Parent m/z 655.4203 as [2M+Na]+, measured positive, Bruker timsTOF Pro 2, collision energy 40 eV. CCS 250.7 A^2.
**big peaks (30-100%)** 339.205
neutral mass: 316.2151
formula: C19H28N2O2
